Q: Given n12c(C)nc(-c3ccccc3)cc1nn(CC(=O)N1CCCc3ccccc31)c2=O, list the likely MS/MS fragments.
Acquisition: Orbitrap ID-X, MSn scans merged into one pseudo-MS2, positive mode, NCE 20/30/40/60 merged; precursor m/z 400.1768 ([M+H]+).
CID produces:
115.0415 : 60; 115.0542 : 69; 117.0698 : 61; 128.0493 : 234; 142.0524 : 257; 143.0730 : 63; 144.0806 : 185; 146.0599 : 91; 155.0602 : 60; 169.0760 : 73; 170.0474 : 276; 172.0756 : 442; 184.0630 : 59; 210.0662 : 58; 211.0740 : 356; 212.0819 : 194; 215.0815 : 110; 239.0927 : 999; 357.1704 : 55; 400.1757 : 482
